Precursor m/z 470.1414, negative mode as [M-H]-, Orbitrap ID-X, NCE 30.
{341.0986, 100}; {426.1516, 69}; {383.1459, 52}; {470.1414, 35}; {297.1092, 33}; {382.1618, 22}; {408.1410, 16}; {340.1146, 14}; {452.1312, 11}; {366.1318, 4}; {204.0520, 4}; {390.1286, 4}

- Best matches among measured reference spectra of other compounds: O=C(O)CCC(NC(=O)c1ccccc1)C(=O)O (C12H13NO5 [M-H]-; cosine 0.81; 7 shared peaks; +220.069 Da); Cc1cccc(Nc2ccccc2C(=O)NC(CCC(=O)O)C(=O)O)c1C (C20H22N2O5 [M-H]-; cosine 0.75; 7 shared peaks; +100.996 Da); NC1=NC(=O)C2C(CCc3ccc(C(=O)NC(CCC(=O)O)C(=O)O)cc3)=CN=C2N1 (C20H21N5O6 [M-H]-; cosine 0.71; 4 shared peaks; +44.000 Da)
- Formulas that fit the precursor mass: C19H25N3O11 (-0.5 ppm), C19H28ClF2NO8 (+3.2 ppm), C20H21N7O7 (-3.3 ppm), C14H33ClF2N5O2PS2 (+3.6 ppm); 140 CHNOPSFCl formulas within 5 ppm
- State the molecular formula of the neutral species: C20H21N7O7
- Resolved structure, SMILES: Nc1nc(=O)c2c([nH]1)NCC1CN(c3ccc(C(=O)NC(CCC(=O)O)C(=O)O)cc3)C(=O)N21
